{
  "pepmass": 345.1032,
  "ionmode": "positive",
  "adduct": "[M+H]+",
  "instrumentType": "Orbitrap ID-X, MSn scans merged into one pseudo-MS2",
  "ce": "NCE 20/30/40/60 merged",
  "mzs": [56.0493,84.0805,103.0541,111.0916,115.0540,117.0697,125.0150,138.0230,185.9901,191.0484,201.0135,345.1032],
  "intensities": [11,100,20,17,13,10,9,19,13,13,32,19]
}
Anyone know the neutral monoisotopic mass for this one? 344.0961
Single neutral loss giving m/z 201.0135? C6H12N2O2
Elemental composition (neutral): C15H21ClN2O3S
Candidate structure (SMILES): CC(C)c1ccc(Cl)c(S(=O)(=O)NC2CCCCNC2=O)c1
